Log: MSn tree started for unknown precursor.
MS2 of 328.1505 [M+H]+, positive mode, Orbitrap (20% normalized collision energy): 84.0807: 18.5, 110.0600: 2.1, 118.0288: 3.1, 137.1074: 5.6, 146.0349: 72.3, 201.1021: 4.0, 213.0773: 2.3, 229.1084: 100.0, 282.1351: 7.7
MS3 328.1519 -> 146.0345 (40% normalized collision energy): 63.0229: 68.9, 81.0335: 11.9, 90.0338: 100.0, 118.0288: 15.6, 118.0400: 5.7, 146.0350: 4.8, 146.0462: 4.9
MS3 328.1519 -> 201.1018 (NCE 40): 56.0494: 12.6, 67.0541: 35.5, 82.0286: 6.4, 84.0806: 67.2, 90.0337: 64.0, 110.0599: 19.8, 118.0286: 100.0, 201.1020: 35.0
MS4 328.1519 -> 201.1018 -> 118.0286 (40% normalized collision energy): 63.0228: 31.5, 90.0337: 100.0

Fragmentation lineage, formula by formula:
C15H18N7O2+ -(C8H14N4O)-> C7H4N3O+
Question: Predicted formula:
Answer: C15H17N7O2
Question: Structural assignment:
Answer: O=C(c1ccc2n[nH]nc2c1)N1CCCC(n2cc(CO)nn2)C1
